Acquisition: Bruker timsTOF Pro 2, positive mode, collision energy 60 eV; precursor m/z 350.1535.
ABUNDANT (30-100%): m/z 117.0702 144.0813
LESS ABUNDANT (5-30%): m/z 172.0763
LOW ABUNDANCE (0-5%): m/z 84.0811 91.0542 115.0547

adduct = [M+H]+
formula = C17H23N3O3S
smiles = CNS(=O)(=O)C1CCN(C(=O)c2cc3c(C)cc(C)cc3[nH]2)CC1
